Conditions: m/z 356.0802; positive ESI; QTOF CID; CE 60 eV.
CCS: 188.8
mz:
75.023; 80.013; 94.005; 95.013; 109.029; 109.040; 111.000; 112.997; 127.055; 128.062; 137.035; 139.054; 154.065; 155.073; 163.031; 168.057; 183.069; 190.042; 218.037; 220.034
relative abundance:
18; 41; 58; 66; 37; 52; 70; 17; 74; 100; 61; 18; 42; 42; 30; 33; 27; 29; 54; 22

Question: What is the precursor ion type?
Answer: [M+H]+
Question: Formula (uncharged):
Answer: C18H14ClN3O3
Question: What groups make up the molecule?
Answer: amide; benzene ring; aryl chloride
Question: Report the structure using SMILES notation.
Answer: Cn1nc(C(=O)Nc2ccc(Oc3ccccc3Cl)cc2)ccc1=O
